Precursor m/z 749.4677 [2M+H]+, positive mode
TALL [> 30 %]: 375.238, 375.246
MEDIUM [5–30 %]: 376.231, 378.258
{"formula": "C20H30N4O3", "fragments": "375.238 C20H31N4O3+", "instrument": "Bruker timsTOF Pro 2", "collision_energy": "20 eV"}
